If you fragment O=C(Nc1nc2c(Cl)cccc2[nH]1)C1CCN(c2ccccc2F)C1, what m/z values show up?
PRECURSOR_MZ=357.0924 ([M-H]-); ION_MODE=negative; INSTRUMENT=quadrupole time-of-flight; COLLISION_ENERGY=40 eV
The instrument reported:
m/z=110.0411, I=51 (C6H5FN-) | m/z=130.0409, I=38 (C7H4N3-) | m/z=166.0177, I=1000 (C7H5ClN3-) | m/z=191.9971, I=54 (C8H3ClN3O-)
CCS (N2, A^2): 183.7
